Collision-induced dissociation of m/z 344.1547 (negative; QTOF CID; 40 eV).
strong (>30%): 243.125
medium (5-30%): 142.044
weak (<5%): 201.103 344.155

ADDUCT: [M-H]-
FORMULA: C17H23N5OS
NAME: N-[5-(propan-2-yl)-1,3,4-thiadiazol-2-yl]-1-[(pyridin-4-yl)methyl]piperidine-2-carboxamide
SMILES: CC(C)c1nnc(NC(=O)C2CCCCN2Cc2ccncc2)s1
